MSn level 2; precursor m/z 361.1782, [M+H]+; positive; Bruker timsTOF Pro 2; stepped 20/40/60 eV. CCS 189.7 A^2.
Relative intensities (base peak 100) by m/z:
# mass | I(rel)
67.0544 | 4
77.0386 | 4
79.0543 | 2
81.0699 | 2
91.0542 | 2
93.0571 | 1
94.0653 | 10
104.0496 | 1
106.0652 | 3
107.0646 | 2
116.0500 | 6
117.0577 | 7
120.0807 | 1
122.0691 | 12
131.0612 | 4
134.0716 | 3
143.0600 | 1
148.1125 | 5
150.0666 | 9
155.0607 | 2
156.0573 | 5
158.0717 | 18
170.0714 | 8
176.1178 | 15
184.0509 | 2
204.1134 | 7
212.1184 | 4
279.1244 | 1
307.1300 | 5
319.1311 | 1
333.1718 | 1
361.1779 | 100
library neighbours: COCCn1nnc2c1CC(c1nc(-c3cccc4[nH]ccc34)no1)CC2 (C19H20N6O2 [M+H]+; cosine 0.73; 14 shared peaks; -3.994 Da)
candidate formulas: C22H23F3O (+2.3 ppm), C20H20N6O (+3.0 ppm), C14H22F2N6O3 (-3.4 ppm); 66 CHNOPSFCl formulas within 10 ppm
formula: C20H20N6O
fragments: 176.1178 C10H14N3+, 170.0714 C10H8N3+, 158.0717 C9H8N3+, 117.0577 C8H7N+, 116.0500 C8H6N+
groups: benzene ring, indole
smiles: C1(n2nnc3c2CC(c2nc(-c4cccc5[nH]ccc45)no2)CC3)CCC1
